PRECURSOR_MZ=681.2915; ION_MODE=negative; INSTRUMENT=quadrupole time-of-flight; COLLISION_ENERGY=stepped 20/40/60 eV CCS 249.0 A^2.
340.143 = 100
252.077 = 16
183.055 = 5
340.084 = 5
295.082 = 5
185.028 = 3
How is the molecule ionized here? [2M-H]-. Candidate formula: C17H19N5O3. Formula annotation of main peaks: 340.143 C17H18N5O3-, 252.077 C14H10N3O2-, 183.055 C11H7N2O-. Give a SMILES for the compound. CN(C)C(=O)NCCNC(=O)c1c[nH]nc1-c1cc2ccccc2o1. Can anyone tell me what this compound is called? 3-(1-benzofuran-2-yl)-N-{2-[(dimethylcarbamoyl)amino]ethyl}-1H-pyrazole-4-carboxamide.
